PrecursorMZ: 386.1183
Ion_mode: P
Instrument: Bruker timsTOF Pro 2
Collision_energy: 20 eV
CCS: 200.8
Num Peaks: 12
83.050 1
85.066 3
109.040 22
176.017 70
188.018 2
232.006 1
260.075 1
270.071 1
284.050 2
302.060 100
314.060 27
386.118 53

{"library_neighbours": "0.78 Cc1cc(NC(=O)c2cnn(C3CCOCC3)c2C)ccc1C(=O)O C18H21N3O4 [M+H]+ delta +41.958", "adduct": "[M+H]+", "candidate_formulas": "C19H19N3O4S (+3.6 ppm), C16H20F5NO2S (-6.4 ppm), C9H20F5N7S2 (-8.2 ppm); 139 CHNOPSFCl formulas within 10 ppm", "formula": "C19H19N3O4S", "groups": "carboxylic acid; amide; benzene ring; thiophene; pyrazole", "smiles": "Cc1cc(C(=O)Nc2ccc3sc(C(=O)O)cc3c2)n(C2CCOCC2)n1"}
